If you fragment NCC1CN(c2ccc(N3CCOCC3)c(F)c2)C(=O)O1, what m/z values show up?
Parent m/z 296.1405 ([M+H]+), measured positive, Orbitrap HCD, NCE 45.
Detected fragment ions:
strong (>30%): 296.141 [C14H19FN3O3+] 56.049 [C3H6N+]
medium (5-30%): 252.114 [C12H15FN3O2+] 209.109 [C11H14FN2O+] 196.101 [C10H13FN2O+] 195.093 [C10H12FN2O+] 191.098 [C11H12FN2+] 181.090 [C10H12FNO+] 179.098 [C10H12FN2+] 177.082 [C10H10FN2+] 165.082 [C9H10FN2+] 163.067 [C9H8FN2+] 153.082 [C8H10FN2+] 151.067 [C8H8FN2+] 150.071 [C9H9FN+] 149.051 [C8H6FN2+] 148.056 [C9H7FN+] 139.067 [C7H8FN2+] 137.064 [C8H8FN+] 135.048 [C8H6FN+]
